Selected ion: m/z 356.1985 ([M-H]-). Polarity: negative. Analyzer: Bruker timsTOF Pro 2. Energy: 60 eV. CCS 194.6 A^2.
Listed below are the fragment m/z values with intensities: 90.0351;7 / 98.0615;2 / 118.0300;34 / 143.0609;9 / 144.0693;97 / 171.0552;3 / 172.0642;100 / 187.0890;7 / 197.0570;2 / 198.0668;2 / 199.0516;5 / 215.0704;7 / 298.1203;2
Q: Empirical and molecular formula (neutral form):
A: C20H27N3O3
Q: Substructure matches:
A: amide, alcohol, methoxy, benzene ring, imidazole
Q: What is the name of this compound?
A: N-{[1-(1-hydroxy-2-methylpropyl)cyclopropyl]methyl}-2-(3-methoxyphenyl)-5-methyl-1H-imidazole-4-carboxamide
Q: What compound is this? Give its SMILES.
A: COc1cccc(-c2nc(C(=O)NCC3(C(O)C(C)C)CC3)c(C)[nH]2)c1
